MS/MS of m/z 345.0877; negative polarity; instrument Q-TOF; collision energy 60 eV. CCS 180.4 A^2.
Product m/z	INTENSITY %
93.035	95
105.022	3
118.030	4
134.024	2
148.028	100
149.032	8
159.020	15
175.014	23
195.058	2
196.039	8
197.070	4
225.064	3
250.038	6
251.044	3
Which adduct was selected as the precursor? [M-H]-. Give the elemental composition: C20H14N2O4. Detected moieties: amide, benzene ring. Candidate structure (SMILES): O=C(Nc1ccc2oc(=O)[nH]c2c1)c1ccccc1Oc1ccccc1.
